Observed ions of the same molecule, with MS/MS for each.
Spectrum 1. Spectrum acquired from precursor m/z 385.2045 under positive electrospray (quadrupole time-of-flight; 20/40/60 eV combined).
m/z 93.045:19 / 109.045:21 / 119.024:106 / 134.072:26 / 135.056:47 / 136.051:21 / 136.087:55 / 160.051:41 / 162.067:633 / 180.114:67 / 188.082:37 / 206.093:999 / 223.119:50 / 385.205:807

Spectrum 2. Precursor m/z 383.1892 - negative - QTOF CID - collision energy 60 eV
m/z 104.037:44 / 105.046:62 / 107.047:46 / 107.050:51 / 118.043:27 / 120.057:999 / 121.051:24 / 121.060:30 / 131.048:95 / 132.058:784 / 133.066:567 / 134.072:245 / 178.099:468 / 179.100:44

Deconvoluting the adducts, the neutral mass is 384.1972 from 385.2045 as [M+H]+; 384.1965 from 383.1892 as [M-H]-.
Formula	C21H25FN4O2
Fragments	from the [M-H]- precursor, 120.057 C6H6N3-; 107.047 C5H5N3-; 105.046 C6H5N2-; 104.037 C6H4N2-
Smiles	O=C(Nc1ccc(N2CCOCC2)nc1)NC1(c2ccc(F)cc2)CCCC1
